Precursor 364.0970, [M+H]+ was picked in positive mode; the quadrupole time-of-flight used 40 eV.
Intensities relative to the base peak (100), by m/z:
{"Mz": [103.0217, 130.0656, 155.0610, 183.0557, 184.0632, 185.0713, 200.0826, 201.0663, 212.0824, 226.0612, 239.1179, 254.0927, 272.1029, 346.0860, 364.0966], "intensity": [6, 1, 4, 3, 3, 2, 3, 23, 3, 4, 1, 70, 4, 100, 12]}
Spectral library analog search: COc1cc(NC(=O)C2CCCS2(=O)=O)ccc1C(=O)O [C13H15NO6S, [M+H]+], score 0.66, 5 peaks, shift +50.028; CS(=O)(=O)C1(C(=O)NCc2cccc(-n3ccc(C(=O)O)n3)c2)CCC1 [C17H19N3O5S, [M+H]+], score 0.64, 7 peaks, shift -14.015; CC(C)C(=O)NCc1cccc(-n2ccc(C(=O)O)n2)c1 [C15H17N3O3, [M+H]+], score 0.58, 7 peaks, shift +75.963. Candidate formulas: C16H17N3O5S (+2.3 ppm), C9H20ClF2N7S2 (+5.2 ppm), C16H18ClN5OS (-6.4 ppm), C14H16F3N3O3S (+9.0 ppm); 107 CHNOPSFCl formulas within 10 ppm. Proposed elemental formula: C16H17N3O5S. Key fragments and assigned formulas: 346.0860 C16H16N3O4S+, 254.0927 C14H12N3O2+, 226.0612 C12H8N3O2+, 201.0663 C11H9N2O2+, 103.0217 C4H7OS+. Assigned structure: O=C(O)c1ccn(-c2cccc(CNC(=O)C3CCS(=O)(=O)C3)c2)n1.
